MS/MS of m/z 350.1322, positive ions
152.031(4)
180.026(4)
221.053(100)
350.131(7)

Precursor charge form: [M+H]+. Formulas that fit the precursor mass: C17H17F2N3O3 (+3.2 ppm), C17H17F6N (-4.6 ppm), C13H21F5NO2P (+5.5 ppm), C11H22ClF2N3O5 (+9.5 ppm); 76 CHNOPSFCl formulas within 10 ppm. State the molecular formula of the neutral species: C17H17F2N3O3. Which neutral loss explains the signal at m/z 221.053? C6H11NO2. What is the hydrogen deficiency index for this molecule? 10. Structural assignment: Cn1cc(C(=O)N2CCCC(C(=O)O)C2)c(-c2ccc(F)cc2F)n1. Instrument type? Bruker timsTOF Pro 2. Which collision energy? 20/40/60 eV combined. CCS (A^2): 175.6.
